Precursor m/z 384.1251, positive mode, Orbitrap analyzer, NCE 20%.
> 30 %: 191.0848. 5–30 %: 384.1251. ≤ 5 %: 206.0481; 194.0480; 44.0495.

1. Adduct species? [M+H]+
2. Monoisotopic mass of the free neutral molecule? 383.1183
3. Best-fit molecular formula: C16H22ClN5O2S
4. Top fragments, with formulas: 194.0480 C9H9ClN3+, 191.0848 C7H15N2O2S+, 44.0495 C2H6N+
5. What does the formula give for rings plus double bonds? 8
6. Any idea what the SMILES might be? CNS(=O)(=O)C1CCN(Cc2nnc(-c3ccc(Cl)cc3)n2C)CC1
